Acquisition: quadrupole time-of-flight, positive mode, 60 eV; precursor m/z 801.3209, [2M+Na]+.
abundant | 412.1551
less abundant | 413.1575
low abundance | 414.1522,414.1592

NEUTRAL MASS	389.1652
FORMULA	C22H20FN5O
PRECURSOR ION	C44H40F2N10NaO2+
